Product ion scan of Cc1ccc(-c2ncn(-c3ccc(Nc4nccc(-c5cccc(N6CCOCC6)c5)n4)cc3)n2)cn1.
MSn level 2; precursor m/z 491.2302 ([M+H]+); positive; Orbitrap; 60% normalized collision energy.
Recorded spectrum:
mz: 94.0649,119.0603,133.0760,136.0869,144.0808,158.0714,169.0763,171.0919,185.0824,271.0990,285.1143,287.1298,302.1407,312.1255,315.1363,327.1364,329.1517,445.1902,447.2054,491.2316
Relative intensity: 11,100,11,58,20,17,13,15,20,13,13,37,11,18,11,12,67,15,39,25
annotation: C6H8N+,-,-,-,C10H10N+,-,-,-,C10H9N4+,C17H11N4+,C18H13N4+,C18H15N4+,-,-,C18H15N6+,-,-,C26H21N8+,C26H23N8+,C28H27N8O+
